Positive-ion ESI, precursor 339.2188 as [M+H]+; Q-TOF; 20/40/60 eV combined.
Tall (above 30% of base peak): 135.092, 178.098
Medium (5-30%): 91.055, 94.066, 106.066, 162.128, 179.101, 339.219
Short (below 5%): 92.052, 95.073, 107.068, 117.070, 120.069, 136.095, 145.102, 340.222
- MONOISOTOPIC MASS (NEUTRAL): 338.2107
- Can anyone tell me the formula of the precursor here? C20H27N4O+
- Which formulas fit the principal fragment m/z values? 178.098 C9H12N3O+; 162.128 C11H16N+; 135.092 C8H11N2+; 120.069 C7H8N2+; 117.070 C9H9+; 106.066 C7H8N+; 94.066 C6H8N+; 91.055 C7H7+
- Write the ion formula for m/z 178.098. C9H12N3O+
- Loss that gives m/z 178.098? C11H15N
- Fingerprint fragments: 91.055 = benzyl/tropylium
- Neutral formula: C20H26N4O
- Count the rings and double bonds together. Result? 10
- What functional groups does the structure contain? aniline nitrogen; urea; benzene ring; pyridine; pyrrolidine
- What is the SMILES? CN(C)c1cccc(CNC(=O)N2CCC(Cc3ccccc3)C2)n1
- Molecule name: 3-benzyl-N-{[6-(dimethylamino)pyridin-2-yl]methyl}pyrrolidine-1-carboxamide
